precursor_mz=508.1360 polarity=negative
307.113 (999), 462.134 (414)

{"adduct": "[M+HCOO]-", "neutral_mass": "463.1377", "candidate_formulas": "C22H23F2N3O4S (+0.1 ppm), C19H22ClN7O5 (+1.5 ppm), C21H22FN3O8 (-2.8 ppm), C28H18F5N (+4.0 ppm), C18H23ClN9O2P (-4.9 ppm); 147 CHNOPSFCl formulas within 5 ppm", "formula": "C22H23F2N3O4S", "smiles": "CCN(CC)C(=O)Cn1cc(S(=O)(=O)CC(=O)Nc2ccc(F)cc2F)c2ccccc21", "instrument": "Orbitrap ID-X", "collision_energy": "20% (normalized)"}
